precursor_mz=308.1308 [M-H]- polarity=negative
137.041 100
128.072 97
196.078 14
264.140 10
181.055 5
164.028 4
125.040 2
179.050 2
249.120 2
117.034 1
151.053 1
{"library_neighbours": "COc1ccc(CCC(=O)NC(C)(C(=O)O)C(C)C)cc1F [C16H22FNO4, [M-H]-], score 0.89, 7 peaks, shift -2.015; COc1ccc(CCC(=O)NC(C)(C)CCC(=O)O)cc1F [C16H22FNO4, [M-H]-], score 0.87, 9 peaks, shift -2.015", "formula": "C16H20FNO4", "fragments": "196.078 C10H11FNO2-; 137.041 C8H6FO-; 128.072 C6H10NO2-", "smiles": "COc1ccc(CCC(=O)N2CCCC(C(=O)O)C2)cc1F", "instrument": "Bruker timsTOF Pro 2", "collision_energy": "40 eV", "ccs": "172.8"}
